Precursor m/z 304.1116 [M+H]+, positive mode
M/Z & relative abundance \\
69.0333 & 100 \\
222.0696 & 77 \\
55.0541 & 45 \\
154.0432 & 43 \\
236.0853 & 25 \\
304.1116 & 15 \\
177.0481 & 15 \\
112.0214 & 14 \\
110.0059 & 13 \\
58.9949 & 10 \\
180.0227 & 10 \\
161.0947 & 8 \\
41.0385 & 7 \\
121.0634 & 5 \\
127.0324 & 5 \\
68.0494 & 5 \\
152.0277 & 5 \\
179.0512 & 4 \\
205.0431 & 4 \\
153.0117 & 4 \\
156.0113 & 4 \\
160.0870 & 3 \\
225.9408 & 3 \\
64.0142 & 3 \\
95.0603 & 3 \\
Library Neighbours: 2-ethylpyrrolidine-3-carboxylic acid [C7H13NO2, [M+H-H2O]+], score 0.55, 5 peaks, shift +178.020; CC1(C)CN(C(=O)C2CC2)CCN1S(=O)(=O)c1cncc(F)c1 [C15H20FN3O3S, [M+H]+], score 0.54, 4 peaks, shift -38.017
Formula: C15H17N3O2S
Fragments: 236.0853 C11H14N3OS+, 222.0696 C10H12N3OS+, 177.0481 C9H9N2S+, 154.0432 C6H8N3S+, 112.0214 C5H6NS+, 110.0059 C5H4NS+, 69.0333 C4H5O+, 55.0541 C4H7+
Groups: amide, thiophene
Name: N-[5-(5-CYCLOPROPYL-1,3,4-OXADIAZOL-2-YL)-2-METHYLTHIOPHEN-3-YL]CYCLOBUTANECARBOXAMIDE
Smiles: Cc1sc(-c2nnc(C3CC3)o2)cc1NC(=O)C1CCC1
Instrument: Orbitrap ID-X, MSn scans merged into one pseudo-MS2
Collision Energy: stepped or merged NCE 15/20/40/60
